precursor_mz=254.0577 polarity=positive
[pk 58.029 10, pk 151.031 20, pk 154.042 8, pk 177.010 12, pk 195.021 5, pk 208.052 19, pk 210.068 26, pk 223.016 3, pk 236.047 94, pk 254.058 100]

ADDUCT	[M+H]+
FORMULA	C12H12ClNO3
FRAGMENTS	236.047 C12H11ClNO2+; 210.068 C11H13ClNO+; 208.052 C11H11ClNO+; 195.021 C10H8ClO2+; 177.010 C10H6ClO+; 154.042 C8H9ClN+; 151.031 C9H8Cl+; 58.029 C2H4NO+
NEUTRAL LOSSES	H2O (water) to 236.047, CO2 (carbon dioxide) to 210.068, CH2O2 (formic acid (or H2O + CO)) to 208.052
SMILES	CN1C(=O)CC(C(=O)O)C1c1cccc(Cl)c1
NAME	2-(3-chlorophenyl)-1-methyl-5-oxopyrrolidine-3-carboxylic acid
INSTRUMENT	Orbitrap ID-X
COLLISION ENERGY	NCE 20
